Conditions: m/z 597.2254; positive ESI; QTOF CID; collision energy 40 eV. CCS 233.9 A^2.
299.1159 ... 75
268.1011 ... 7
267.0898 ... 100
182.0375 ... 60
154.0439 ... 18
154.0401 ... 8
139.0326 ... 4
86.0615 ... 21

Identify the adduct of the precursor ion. [2M+H]+. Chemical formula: C14H19ClN2O3. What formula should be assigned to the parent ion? C28H39Cl2N4O6+. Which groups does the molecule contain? amide; methoxy; secondary amine; benzene ring; morpholine; aryl chloride. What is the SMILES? COC(CNC(=O)C1COCCN1)c1ccccc1Cl.
